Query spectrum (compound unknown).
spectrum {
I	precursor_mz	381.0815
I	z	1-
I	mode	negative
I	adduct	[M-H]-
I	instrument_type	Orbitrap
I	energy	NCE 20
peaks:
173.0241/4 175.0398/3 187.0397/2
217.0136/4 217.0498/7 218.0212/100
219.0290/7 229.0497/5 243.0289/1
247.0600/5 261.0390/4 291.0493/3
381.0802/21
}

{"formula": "C17H18O10", "class": "Carbohydrates and carbohydrate conjugates", "smiles": "OCC1OC(Oc2c(C(=O)O)cc(O)c3cccc(O)c23)C(O)C(O)C1O"}
